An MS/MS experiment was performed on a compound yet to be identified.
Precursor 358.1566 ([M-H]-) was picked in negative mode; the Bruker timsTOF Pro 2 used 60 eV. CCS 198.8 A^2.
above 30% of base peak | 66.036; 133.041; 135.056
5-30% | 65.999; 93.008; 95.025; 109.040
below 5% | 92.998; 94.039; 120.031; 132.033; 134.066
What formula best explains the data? C22H21N3O2
Substructure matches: amide, benzene ring, pyrimidine
Q: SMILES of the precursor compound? Cc1cccc(-c2cccc(CNC(=O)c3cc(=O)[nH]c(C4CC4)n3)c2)c1
